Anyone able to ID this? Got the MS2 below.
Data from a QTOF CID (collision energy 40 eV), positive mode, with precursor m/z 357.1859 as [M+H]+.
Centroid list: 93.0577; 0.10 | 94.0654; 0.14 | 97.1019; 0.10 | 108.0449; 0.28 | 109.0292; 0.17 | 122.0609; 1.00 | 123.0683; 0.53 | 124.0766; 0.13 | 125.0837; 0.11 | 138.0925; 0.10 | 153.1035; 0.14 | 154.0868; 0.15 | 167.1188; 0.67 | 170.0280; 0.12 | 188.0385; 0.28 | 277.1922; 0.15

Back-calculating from [M+H]+, 357.1859 - 1.0073 yields a neutral mass of 356.1786 Da.
57 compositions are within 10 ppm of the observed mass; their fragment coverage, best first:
C15H22F2N6O2 +3.9 ppm, 100%
C17H28N2O4S +4.6 ppm, 100%
C17H26ClFN4O +2.0 ppm, 94%
The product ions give C17H28N2O4S and C15H22F2N6O2 the same support; formula: C17H28N2O4S (+4.6 ppm, RDBE 5).
Given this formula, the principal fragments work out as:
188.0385 C7H10NO3S+, loss of C10H19NO
167.1188 C9H15N2O+, loss of C8H14O3S
123.0683 C7H9NO+, loss of C10H20NO3S
122.0609 C7H8NO+, loss of C10H21NO3S
108.0449 C6H6NO+, loss of C11H23NO3S
Assigned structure CN(C)C(=O)C1CCS(=O)(=O)C12CN(C(=O)CC1CC(C)(C)C1)C2; molecular formula C17H28N2O4S.
